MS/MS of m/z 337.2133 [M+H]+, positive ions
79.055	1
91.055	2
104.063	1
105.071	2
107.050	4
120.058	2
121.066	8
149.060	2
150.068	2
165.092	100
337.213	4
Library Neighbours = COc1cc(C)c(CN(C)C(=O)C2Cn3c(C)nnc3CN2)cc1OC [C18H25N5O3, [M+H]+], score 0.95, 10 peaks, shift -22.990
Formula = C18H28N2O4
Diagnostic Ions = 121.066 = methoxybenzyl, 107.050 = hydroxybenzyl
Smiles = COc1cc(C)c(CN(C)C(=O)C2(OC)CCNCC2)cc1OC
Instrument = Bruker timsTOF Pro 2
Collision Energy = 20/40/60 eV combined
Ccs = 183.1
